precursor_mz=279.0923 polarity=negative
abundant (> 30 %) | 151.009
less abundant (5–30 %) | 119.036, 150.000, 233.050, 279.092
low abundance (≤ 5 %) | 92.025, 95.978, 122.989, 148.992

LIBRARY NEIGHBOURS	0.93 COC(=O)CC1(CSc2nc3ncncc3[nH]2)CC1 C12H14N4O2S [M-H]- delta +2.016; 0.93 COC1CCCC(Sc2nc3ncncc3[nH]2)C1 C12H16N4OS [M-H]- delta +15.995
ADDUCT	[M-H]-
NEUTRAL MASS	280.0994
FORMULA	C12H16N4O2S
SMILES	c1ncnc2nc(SC(C)CCC(=O)OCC)[nH]c12
NAME	ethyl 4-(7H-purin-8-ylsulfanyl)pentanoate
INSTRUMENT	Bruker timsTOF Pro 2
COLLISION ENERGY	20/40/60 eV combined
CCS	164.3
